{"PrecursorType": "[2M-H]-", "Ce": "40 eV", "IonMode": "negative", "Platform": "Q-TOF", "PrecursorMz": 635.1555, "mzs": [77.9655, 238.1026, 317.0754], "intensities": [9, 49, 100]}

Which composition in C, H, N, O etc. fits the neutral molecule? C11H18N4O3S2
Give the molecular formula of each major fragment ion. 238.1026 C11H16N3OS-; 77.9655 NO2S-
Record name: N-[(2-methyl-1,3-thiazol-5-yl)methyl]-1-sulfamoylpiperidine-4-carboxamide
Assigned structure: Cc1ncc(CNC(=O)C2CCN(S(N)(=O)=O)CC2)s1
